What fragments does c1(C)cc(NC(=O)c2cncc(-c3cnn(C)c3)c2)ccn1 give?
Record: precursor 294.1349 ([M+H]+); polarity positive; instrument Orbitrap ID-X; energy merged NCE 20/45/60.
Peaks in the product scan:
110.060:100 294.135:84[C16H16N5O+] 176.082:58 158.071:43[C9H8N3+] 131.060:26 186.066:19[C10H8N3O+] 104.049:9 90.034:4[C6H4N+] 143.048:4[C8H5N3+] 117.045:3[C7H5N2+] 103.054:3 157.063:3[C9H7N3+]
